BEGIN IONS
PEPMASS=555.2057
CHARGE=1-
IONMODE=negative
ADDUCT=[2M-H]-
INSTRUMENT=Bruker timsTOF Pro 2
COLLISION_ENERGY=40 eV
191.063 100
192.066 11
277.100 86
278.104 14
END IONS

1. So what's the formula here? C14H15FN2O3
2. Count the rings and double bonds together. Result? 8
3. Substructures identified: carboxylic acid, amide, benzene ring, indole, aryl fluoride
4. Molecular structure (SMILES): c1c(F)cc2[nH]c(C(=O)NCC(C)C(=O)O)cc2c1C
